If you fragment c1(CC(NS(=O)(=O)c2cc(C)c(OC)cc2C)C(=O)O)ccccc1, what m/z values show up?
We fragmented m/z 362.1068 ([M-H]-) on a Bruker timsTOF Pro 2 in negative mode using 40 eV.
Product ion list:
- DOMINANT [>30%]: 135.082 [C9H11O-],199.044 [C9H11O3S-],214.054 [C9H12NO3S-]
- INTERMEDIATE [5-30%]: 63.963 [O2S-],120.058 [C8H8O-],135.069 [C8H9NO-],136.052,184.020,199.030 [C8H9NO3S-]
